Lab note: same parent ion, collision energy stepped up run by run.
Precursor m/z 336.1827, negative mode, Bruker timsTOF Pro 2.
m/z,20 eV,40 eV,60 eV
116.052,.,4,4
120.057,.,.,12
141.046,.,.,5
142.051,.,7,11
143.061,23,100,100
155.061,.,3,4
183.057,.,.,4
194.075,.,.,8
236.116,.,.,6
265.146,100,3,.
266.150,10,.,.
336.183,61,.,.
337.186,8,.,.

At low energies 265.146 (C16H17N4-) dominates the spectrum; 143.061 (C9H7N2-) does so at high energies.
How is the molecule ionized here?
[M-H]-
Which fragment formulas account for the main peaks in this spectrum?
265.146 C16H17N4-, 143.061 C9H7N2-, 120.057 C6H6N3-
Give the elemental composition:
C19H23N5O
Top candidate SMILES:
CCNC(=O)c1cc(NCc2cn(C)nc2CC)nc2ccccc12
